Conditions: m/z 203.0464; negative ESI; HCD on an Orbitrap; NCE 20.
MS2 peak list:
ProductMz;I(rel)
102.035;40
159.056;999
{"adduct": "[M-H]-", "neutral_mass": "204.0535", "formula": "C10H8N2O3", "fragments": "159.056 C9H7N2O-", "neutral_losses": "CO2 (carbon dioxide) to 159.056", "smiles": "O=C(O)Cc1n[nH]c(=O)c2ccccc12"}
